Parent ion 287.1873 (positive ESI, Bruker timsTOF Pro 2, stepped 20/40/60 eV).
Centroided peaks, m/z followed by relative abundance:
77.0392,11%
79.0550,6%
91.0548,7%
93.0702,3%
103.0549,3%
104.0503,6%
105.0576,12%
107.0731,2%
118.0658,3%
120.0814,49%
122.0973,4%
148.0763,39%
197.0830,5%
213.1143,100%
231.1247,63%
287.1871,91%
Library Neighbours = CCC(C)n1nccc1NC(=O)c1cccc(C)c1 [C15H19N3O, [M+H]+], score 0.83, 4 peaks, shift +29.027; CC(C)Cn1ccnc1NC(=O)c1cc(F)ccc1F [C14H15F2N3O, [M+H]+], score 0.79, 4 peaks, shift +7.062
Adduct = [M+H]+
Candidate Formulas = C13H23FN4O2 (-1.7 ppm), C16H22N4O (+2.3 ppm), C15H27ClN2O (-4.1 ppm); 11 CHNOPSFCl formulas within 10 ppm
Formula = C16H22N4O
Neutral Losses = C4H8 (butene) to 231.1247
Diagnostic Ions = 77.0392 = phenyl
Groups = amide, aniline nitrogen, benzene ring, pyrazole
Smiles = n1ccc(NC(=O)c2cccc(N(C)C)c2)n1CC(C)C
Name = 3-(dimethylamino)-N-[1-(2-methylpropyl)-1H-pyrazol-5-yl]benzamide
